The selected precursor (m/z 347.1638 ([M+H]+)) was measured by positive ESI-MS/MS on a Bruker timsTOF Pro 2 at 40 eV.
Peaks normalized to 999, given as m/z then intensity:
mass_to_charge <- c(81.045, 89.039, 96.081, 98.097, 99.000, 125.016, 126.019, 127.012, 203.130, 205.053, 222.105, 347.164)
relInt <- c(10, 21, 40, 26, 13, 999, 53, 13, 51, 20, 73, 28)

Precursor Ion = C18H24ClN4O+
Diagnostic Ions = 125.016 = chlorobenzyl
Formula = C18H23ClN4O
Groups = amide, tertiary amine, benzene ring, piperidine, pyrazole, aryl chloride
Smiles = O=C(Cn1cccn1)NCC1CCN(Cc2ccccc2Cl)CC1
Name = N-({1-[(2-chlorophenyl)methyl]piperidin-4-yl}methyl)-2-(1H-pyrazol-1-yl)acetamide
